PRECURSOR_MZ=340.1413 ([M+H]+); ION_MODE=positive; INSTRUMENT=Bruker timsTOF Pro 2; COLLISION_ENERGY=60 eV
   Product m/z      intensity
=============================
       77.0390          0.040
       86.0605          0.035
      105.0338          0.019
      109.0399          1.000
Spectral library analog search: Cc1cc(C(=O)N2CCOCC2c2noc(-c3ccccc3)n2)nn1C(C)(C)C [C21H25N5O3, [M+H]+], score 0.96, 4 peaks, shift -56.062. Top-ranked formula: C17H17N5O3. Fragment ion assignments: 109.0399 C5H5N2O+, 86.0605 C4H8NO+, 77.0390 C6H5+. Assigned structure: Cc1cc(C(=O)N2CCOCC2c2noc(-c3ccccc3)n2)[nH]n1. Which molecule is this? 4-(3-methyl-1H-pyrazole-5-carbonyl)-3-(5-phenyl-1,2,4-oxadiazol-3-yl)morpholine.
